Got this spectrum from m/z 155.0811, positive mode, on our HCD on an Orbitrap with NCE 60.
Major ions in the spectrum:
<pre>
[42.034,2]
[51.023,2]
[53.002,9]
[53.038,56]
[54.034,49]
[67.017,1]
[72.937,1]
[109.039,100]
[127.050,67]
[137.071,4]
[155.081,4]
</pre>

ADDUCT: [M+H]+
CANDIDATE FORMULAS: C7H10N2O2 (-2.6 ppm)
FORMULA: C7H10N2O2
RDBE: 4
SMILES: CCn1nc(C(=O)O)cc1C
